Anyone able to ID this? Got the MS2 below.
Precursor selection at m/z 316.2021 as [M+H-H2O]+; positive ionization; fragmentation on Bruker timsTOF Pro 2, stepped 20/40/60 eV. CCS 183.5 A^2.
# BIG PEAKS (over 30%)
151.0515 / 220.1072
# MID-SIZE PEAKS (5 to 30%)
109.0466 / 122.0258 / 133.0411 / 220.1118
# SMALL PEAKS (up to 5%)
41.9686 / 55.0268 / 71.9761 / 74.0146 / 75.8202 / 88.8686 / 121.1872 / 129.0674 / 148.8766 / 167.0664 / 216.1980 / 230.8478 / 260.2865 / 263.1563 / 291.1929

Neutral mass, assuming [M+H-H2O]+: 316.2021 + 17.0033 = 333.2054 Da.
Formula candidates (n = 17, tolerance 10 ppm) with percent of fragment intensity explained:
C18H27N3O3 +0.4 ppm, 67%
C13H28ClN7O +3.0 ppm, 66%
C12H28N7O2P +3.5 ppm, 62%
Coverage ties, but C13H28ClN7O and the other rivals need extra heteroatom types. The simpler C18H27N3O3 is right (+0.4 ppm; RDBE 7).
Product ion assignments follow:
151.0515 C7H7N2O2+, loss of C11H19N
133.0411 C7H5N2O+, loss of C11H21NO
122.0258 C6H4NO2+, loss of C12H22N2
Suggested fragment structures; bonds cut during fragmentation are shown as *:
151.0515 *C(=O)c1cc(C(N)=O)cn1C
The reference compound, Cn1cc(C(N)=O)cc1C(=O)N1CCCC1C1CCCCC1(C)O, has the formula C18H27N3O3.
